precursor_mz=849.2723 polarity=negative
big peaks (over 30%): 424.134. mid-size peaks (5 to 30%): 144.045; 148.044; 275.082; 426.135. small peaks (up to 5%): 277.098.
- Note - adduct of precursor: [2M-H]-
- Give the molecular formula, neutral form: C22H23N3O4S
- Structure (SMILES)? O=C(NCc1ccccc1S(=O)(=O)N1CCCCC1)c1cc(O)nc2ccccc12
- Instrument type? Bruker timsTOF Pro 2
- Which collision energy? 60 eV
- Collision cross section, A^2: 274.3
